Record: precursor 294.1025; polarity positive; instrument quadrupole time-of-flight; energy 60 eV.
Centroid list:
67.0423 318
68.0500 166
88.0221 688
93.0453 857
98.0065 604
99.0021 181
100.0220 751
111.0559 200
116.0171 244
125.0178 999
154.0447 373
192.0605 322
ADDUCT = [M+H]+
FORMULA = C12H15N5O2S
SMILES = Cc1noc(C2CC(O)CN2c2nc(C3CC3)ns2)n1
NAME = (3R,5R)-1-(3-cyclopropyl-1,2,4-thiadiazol-5-yl)-5-(3-methyl-1,2,4-oxadiazol-5-yl)pyrrolidin-3-ol
